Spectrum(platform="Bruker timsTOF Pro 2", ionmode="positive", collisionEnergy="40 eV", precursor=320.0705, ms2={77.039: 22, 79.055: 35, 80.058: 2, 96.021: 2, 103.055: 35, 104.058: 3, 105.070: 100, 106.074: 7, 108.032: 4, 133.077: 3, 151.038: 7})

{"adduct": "[M+H]+", "neutral_mass": "319.0627", "precursor_ion": "C14H14N3O4S+", "fragments": "108.032 C5H4N2O+, 105.070 C8H9+, 103.055 C8H7+, 79.055 C6H7+, 77.039 C6H5+", "diagnostic_ions": "77.039 = phenyl", "formula": "C14H13N3O4S", "rdbe": "10", "smiles": "o1c(NS(=O)(=O)c2cccc(CC)c2)nnc1-c1ccco1"}
